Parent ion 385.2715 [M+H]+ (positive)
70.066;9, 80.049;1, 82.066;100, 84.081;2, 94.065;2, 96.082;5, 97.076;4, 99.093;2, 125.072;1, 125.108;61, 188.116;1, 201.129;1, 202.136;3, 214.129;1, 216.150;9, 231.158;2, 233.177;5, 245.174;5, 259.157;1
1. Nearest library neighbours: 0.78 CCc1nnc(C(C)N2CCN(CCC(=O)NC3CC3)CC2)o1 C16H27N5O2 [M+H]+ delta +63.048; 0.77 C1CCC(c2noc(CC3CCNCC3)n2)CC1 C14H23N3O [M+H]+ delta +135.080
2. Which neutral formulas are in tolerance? C21H32N6O (+1.2 ppm), C17H37FN2O6 (+1.7 ppm), C15H34F2N6O3 (-4.7 ppm), C23H38F2S (-5.2 ppm), C23H41ClS (+6.4 ppm); 29 CHNOPSFCl formulas within 10 ppm
3. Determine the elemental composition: C21H32N6O
4. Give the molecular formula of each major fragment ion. 245.174 C14H21N4+; 216.150 C13H18N3+; 125.108 C7H13N2+; 82.066 C5H8N+; 70.066 C4H8N+
5. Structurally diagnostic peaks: 84.081 = tetrahydropyridinium (piperidine type), 70.066 = pyrrolinium (proline/pyrrolidine immonium)
6. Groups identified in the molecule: amide; tertiary amine; piperidine; piperazine; pyrrolidine; pyrimidine
7. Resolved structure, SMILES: O=C(C1CN2CCCN1CC2)N1CCC(c2nccc(N3CCCC3)n2)CC1
8. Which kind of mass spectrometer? Bruker timsTOF Pro 2
9. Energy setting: 60 eV
10. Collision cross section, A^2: 200.4
